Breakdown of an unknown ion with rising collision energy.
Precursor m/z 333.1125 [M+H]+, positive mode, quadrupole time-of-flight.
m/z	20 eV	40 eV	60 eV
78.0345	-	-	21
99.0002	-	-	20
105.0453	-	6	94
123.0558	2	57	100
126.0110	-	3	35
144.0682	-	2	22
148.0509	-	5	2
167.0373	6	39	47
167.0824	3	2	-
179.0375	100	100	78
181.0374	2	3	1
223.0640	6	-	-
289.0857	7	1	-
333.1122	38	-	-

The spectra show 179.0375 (C9H8ClN2+) as the strongest signal at low energy, with 123.0558 (C6H7N2O+) taking its place at high energy.
Question: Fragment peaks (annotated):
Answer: 179.0375 C9H8ClN2+, 167.0373 C8H8ClN2+, 144.0682 C9H8N2+, 123.0558 C6H7N2O+, 105.0453 C6H5N2+, 78.0345 C5H4N+
Question: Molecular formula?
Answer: C16H17ClN4O2
Question: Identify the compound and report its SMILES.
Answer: Cn1c(CNc2ccc(OCCO)nc2)nc2cc(Cl)ccc21
